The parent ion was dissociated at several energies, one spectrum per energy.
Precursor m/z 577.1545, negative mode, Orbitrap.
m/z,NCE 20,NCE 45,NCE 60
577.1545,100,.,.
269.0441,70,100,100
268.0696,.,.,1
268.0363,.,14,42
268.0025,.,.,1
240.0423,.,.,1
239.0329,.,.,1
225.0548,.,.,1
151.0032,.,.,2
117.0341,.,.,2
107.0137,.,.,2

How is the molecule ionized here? [M-H]-. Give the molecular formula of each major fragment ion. 268.0363 C15H8O5-. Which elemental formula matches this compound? C27H30O14. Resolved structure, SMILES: CC1OC(Oc2ccc(-c3cc(=O)c4c(O)cc(OC5OC(CO)C(O)C(O)C5O)cc4o3)cc2)C(O)C(O)C1O.
